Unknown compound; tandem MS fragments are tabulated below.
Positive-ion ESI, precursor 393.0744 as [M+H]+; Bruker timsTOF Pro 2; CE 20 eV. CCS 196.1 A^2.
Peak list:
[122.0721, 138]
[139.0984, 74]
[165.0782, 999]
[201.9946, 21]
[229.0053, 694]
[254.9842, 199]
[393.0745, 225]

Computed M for [M+H]+: 393.0744 - 1.0073 = 392.0671
213 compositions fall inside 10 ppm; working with C15H14Cl2N8O (+0.9 ppm; RDBE 12).
Formulas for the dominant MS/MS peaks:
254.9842 C9H5Cl2N4O+, loss of C6H10N4
229.0053 C8H7Cl2N4+, loss of C7H8N4O
139.0984 C6H11N4+, loss of C9H4Cl2N4O
122.0721 C6H8N3+, loss of C9H7Cl2N5O
Q: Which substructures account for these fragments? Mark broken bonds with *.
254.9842 *C(=O)Nc1cnn(-c2ncc(Cl)cc2Cl)c1
229.0053 *Nc1cnn(-c2ncc(Cl)cc2Cl)c1
139.0984 *N1CCC(c2nnc[nH]2)C1
122.0721 *CCC(C*)c1nnc[nH]1
The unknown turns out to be N-[1-(3,5-dichloropyridin-2-yl)-1H-pyrazol-4-yl]-3-(4H-1,2,4-triazol-3-yl)pyrrolidine-1-carboxamide; its formula is C15H14Cl2N8O and its SMILES is O=C(Nc1cnn(-c2ncc(Cl)cc2Cl)c1)N1CCC(c2nnc[nH]2)C1.
